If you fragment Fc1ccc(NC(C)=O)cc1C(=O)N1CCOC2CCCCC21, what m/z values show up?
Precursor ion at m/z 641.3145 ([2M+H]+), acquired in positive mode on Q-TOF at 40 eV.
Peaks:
Dominant at m/z 321.1613 [C17H22FN2O3+].
Intermediate at m/z 180.0460 [C9H7FNO2+],223.0881 [C11H12FN2O2+],224.0722 [C11H11FNO3+],241.0984 [C11H14FN2O3+].
Minor at m/z 124.1130 [C8H14N+].
CCS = 239.5
